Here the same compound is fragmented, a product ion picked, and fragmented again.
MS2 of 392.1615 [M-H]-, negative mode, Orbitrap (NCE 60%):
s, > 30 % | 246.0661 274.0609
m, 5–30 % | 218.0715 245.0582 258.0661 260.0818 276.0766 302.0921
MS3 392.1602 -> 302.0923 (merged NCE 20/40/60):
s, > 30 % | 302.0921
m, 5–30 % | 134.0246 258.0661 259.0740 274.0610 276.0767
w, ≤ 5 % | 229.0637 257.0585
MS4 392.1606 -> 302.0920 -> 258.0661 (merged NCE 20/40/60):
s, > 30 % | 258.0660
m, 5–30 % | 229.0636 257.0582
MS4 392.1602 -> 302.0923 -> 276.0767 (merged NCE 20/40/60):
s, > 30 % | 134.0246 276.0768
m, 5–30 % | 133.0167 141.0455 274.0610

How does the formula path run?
C22H22N3O4- -(C4H10O2)-> C18H12N3O2- -(C2H4O)-> C16H8N3O-
C22H22N3O4- -(C4H10O2)-> C18H12N3O2- -(C2H2)-> C16H10N3O2-
Formula	C22H23N3O4
Class	Organoheterocyclic compounds > Diazanaphthalenes > Benzodiazines
Smiles	C#Cc1cccc(Nc2ncnc3cc(OCCOC)c(OCCOC)cc23)c1
Name	Erlotinib
